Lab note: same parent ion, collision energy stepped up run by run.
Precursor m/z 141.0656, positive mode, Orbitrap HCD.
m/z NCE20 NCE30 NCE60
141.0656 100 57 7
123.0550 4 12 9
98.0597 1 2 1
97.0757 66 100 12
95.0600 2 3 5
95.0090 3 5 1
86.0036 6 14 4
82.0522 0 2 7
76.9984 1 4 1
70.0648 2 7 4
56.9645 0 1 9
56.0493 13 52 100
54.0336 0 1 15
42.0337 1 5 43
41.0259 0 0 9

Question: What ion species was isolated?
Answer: [M+H]+
Question: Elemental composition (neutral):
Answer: C6H8N2O2
Question: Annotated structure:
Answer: Cc1c(C(=O)O)cnn1C
